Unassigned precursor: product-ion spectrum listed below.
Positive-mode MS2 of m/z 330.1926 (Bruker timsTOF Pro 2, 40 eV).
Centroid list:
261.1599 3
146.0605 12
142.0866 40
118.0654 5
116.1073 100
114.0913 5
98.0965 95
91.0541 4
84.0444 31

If [M+H]+ is correct, the neutral compound is 330.1926 - 1.0073 = 329.1853 Da.
26 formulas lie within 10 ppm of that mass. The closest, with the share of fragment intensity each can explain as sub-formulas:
C17H23N5O2 +0.5 ppm, 100%
C14H24FN5O3 -3.0 ppm, 96%
C15H28N3O3P -4.6 ppm, 95%
The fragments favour C17H23N5O2 (+0.5 ppm; RDBE 9).
Interpreting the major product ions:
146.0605 C9H8NO+, loss of C8H16N4O
142.0866 C7H12NO2+, loss of C10H12N4
118.0654 C8H8N+, loss of C9H16N4O2
116.1073 C6H14NO+, loss of C11H10N4O
114.0913 C6H12NO+, loss of C11H12N4O
98.0965 C6H12N+, loss of C11H12N4O2
84.0444 C4H6NO+, loss of C13H18N4O
Fragment-to-structure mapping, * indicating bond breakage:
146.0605 *Cc1ccc(CNC(*)=O)cc1
142.0866 *C(=O)N1CC(C)OC(C)C1
118.0654 *Cc1ccc(CN*)cc1
116.1073 *N1CC(C)OC(C)C1
Here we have 2,6-dimethyl-N-({4-[(1H-1,2,4-triazol-1-yl)methyl]phenyl}methyl)morpholine-4-carboxamide, C17H23N5O2, whose SMILES is C1C(C)OC(C)CN1C(=O)NCc1ccc(Cn2cncn2)cc1.
